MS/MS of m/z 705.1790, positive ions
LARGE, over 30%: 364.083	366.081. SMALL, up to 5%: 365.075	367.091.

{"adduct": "[2M+Na]+", "formula": "C15H17ClFN3O3", "instrument": "Bruker timsTOF Pro 2", "collision_energy": "40 eV", "ccs": "259.4"}
